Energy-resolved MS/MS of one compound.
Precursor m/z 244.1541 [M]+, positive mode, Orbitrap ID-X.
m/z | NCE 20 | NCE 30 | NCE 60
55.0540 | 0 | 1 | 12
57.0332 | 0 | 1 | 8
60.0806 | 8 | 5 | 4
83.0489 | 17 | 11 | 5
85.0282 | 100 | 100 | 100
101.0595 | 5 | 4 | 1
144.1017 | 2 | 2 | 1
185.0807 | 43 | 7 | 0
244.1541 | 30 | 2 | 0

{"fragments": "185.0807 C9H13O4+; 85.0282 C4H5O2+; 83.0489 C5H7O+; 55.0540 C4H7+", "formula": "C12H22NO4+", "smiles": "CC=C(C)C(=O)OC(CC(=O)O)C[N+](C)(C)C", "name": "Tigloyl-L-carnitine (chloride)"}
